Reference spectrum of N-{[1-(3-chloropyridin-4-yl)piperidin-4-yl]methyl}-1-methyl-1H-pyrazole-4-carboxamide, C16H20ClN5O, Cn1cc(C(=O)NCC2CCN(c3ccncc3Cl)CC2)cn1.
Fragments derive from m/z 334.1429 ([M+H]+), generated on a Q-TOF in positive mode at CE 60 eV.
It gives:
strong (>30%): 109.040
medium (5-30%): 113.003 141.022 142.029
weak (<5%): 82.029 114.011 129.020
CCS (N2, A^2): 183.2
